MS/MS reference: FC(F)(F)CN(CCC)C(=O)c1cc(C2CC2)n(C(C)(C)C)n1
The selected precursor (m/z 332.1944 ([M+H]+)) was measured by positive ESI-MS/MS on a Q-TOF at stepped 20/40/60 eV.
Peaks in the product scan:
[77.0391, 13] [135.0558, 100] [191.1183, 5] [276.1326, 54]
